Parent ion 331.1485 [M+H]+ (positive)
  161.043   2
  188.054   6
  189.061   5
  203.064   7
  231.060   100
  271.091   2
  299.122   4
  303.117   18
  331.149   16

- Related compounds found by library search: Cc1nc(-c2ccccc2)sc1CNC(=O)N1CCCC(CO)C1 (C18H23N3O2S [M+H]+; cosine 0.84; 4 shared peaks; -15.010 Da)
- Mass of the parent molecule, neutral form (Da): 330.1402
- Possible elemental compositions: C18H22N2O2S (+3.1 ppm), C17H24ClFO3 (+4.3 ppm), C15H20F2N2O4 (+6.4 ppm), C12H27O8P (-9.5 ppm); 58 CHNOPSFCl formulas within 10 ppm
- Anyone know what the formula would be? C18H22N2O2S
- Precursor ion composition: C18H23N2O2S+
- Peak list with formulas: 303.117 C16H19N2O2S+; 299.122 C17H19N2OS+; 231.060 C12H11N2OS+; 203.064 C11H11N2S+; 189.061 C11H11NS+; 188.054 C11H10NS+
- Structure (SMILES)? COC1(CC(=O)NCc2ccc(-c3scnc3C)cc2)CCC1
- Instrument: Bruker timsTOF Pro 2
- Collision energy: 40 eV
- Collision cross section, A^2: 191.0
